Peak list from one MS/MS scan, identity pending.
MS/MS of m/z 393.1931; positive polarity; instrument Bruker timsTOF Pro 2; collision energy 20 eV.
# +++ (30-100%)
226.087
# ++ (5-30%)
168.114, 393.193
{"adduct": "[M+H]+", "formula": "C22H24N4O3", "smiles": "COc1cccc(Nc2ccccc2C(=O)N2CCOC(Cn3cccn3)C2)c1"}
